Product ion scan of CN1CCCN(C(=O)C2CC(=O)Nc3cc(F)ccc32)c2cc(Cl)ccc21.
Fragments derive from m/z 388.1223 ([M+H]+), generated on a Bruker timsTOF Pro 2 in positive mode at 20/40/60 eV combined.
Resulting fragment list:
strong (>30%): 164.052 388.123
medium (5-30%): 146.041 148.057 167.038 182.062 195.070 197.085
weak (<5%): 153.022 154.029 154.042 169.054 180.048 194.062 297.059 300.075 342.117
